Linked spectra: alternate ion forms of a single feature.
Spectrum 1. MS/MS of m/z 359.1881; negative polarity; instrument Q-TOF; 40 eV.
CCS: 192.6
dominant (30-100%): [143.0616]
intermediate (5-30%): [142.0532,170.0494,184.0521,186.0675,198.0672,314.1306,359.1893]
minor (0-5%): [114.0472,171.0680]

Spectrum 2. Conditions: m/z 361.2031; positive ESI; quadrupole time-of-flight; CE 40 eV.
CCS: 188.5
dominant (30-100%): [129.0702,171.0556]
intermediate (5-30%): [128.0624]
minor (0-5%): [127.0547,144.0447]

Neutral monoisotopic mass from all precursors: 360.1954 from 359.1881 as [M-H]-; 360.1958 from 361.2031 as [M+H]+.
{"formula": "C22H24N4O", "fragments": "from the [M-H]- precursor, 198.0672 C11H8N3O-, 186.0675 C10H8N3O-, 184.0521 C10H6N3O-, 170.0494 C10H6N2O-, 143.0616 C9H7N2-", "smiles": "CN(C)C1(CNC(=O)c2c[nH]nc2-c2ccccc2)Cc2ccccc2C1"}
